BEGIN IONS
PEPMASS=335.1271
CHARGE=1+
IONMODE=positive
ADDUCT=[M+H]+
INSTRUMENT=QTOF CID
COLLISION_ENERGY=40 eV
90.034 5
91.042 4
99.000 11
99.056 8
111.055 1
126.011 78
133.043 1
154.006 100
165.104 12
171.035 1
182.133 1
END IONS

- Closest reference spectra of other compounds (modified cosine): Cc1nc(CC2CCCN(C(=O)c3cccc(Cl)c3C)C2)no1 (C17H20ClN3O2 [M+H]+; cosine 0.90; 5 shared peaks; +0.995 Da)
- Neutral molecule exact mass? 334.1197
- From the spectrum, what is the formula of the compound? C16H19ClN4O2
- Write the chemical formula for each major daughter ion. 154.006 C7H5ClNO+; 126.011 C6H5ClN+; 99.056 C4H7N2O+; 91.042 C6H5N+; 90.034 C6H4N+
- Present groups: amide; pyridine; aryl chloride
- Which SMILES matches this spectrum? Cc1nnc(CC2CCC(NC(=O)c3cncc(Cl)c3C)C2)o1
